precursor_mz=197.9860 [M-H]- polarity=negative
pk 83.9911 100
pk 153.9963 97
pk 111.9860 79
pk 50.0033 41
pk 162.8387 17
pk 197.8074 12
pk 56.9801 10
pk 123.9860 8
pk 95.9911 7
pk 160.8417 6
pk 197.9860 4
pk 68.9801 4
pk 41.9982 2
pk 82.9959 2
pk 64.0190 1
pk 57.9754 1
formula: C7H5NO4S
fragments: 153.9963 C6H4NO2S-; 123.9860 C5H2NOS-; 111.9860 C4H2NOS-; 95.9911 C4H2NS-; 83.9911 C3H2NS-
diagnostic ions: 41.9982 = cyanate
smiles: O=C1COc2sc(C(=O)O)cc2N1
instrument: Orbitrap ID-X, MSn scans merged into one pseudo-MS2
collision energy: NCE 15/20/40/60 merged
